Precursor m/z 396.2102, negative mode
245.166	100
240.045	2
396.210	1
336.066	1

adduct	[M-H]-
formula	C23H28FN3O2
rdbe	11
smiles	Cc1ccc(CNC(=O)C2(C)CCN(C(=O)Nc3ccc(C)c(F)c3)CC2)cc1
name	N1-(3-FLUORO-4-METHYLPHENYL)-4-METHYL-N4-[(4-METHYLPHENYL)METHYL]PIPERIDINE-1,4-DICARBOXAMIDE
instrument	Orbitrap ID-X
collision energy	NCE 20%
